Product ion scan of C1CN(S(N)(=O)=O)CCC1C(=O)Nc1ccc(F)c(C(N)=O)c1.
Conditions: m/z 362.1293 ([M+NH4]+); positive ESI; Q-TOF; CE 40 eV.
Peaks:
328.073 7
328.066 10
246.036 86
219.059 7
217.014 10
217.009 9
217.005 16
191.051 12
191.048 14
165.051 8
163.057 27
163.053 100
155.063 18
153.051 10
133.040 12
112.076 25
84.082 13
82.066 53
67.042 7
CCS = 174.3
